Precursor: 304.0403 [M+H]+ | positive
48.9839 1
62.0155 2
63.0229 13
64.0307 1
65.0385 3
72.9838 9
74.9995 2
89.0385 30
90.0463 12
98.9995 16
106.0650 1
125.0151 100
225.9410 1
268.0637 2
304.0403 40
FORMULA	C15H11Cl2N3
FRAGMENTS	125.0151 C7H6Cl+; 90.0463 C7H6+; 89.0385 C7H5+
DIAGNOSTIC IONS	125.0151 = chlorobenzyl
RDBE	11
GROUPS	benzene ring; pyrimidine; aryl chloride
SMILES	c1cc(Cl)ccc1CNc1ncnc2ccc(Cl)cc12
INSTRUMENT	Orbitrap ID-X, MSn scans merged into one pseudo-MS2
COLLISION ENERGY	NCE 20/40/45/60 merged
